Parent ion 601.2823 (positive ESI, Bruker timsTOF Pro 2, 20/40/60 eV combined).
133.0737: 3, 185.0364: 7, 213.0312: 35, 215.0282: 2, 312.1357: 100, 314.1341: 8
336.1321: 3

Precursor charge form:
[2M+Na]+
What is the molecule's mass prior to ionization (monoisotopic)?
289.1460
What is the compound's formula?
C12H23N3O3S
Q: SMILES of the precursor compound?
N1(S(=O)(=O)NC2CCCCNC2=O)CCCCCC1
